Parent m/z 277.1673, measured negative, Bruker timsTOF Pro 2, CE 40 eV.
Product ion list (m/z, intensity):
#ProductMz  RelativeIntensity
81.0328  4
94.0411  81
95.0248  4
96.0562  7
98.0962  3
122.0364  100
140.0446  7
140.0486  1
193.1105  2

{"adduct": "[M-H]-", "formula": "C14H22N4O2", "smiles": "CC1(C)CN(C(=O)CCc2nnc[nH]2)C2CCCC2O1"}
